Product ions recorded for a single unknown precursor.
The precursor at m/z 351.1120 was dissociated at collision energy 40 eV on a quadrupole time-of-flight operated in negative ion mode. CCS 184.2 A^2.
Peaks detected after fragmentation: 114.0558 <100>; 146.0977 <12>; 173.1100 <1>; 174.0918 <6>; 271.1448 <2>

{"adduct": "[M+Cl]-", "formula": "C17H20N2O4", "smiles": "Cc1ccc(N2CCC(C(=O)N3CCC(C(=O)O)C3)C2=O)cc1", "name": "1-[1-(4-methylphenyl)-2-oxopyrrolidine-3-carbonyl]pyrrolidine-3-carboxylic acid"}
